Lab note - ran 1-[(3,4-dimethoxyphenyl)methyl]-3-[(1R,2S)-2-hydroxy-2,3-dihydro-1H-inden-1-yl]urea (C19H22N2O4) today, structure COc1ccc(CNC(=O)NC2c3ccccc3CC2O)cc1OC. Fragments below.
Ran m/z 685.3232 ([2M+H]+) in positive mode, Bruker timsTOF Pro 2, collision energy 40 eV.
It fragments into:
data = {133.065: (73, "C9H9O+"), 139.077: (4, "C8H11O2+"), 150.091: (55, "C9H12NO+"), 151.070: 15, 151.076: (100, "C9H11O2+"), 205.097: (4, "C11H13N2O2+"), 211.107: (60, "C10H15N2O3+"), 265.120: 3}
